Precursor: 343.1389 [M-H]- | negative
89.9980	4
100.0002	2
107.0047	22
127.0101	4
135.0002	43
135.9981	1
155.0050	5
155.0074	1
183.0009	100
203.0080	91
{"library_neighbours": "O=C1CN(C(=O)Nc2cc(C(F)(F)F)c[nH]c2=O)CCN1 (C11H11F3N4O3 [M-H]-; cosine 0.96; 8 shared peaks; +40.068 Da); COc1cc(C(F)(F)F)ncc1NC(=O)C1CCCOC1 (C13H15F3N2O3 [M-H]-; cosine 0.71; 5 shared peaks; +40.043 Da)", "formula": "C15H19F3N4O2", "fragments": "203.0080 C7H2F3N2O2-; 183.0009 C7HF2N2O2-; 155.0050 C6HF2N2O-; 127.0101 C5HF2N2-; 89.9980 C5NO-", "smiles": "CN1CCC2(CC1)CCN2C(=O)Nc1cc(C(F)(F)F)c[nH]c1=O", "instrument": "Bruker timsTOF Pro 2", "collision_energy": "60 eV", "ccs": "181.7"}
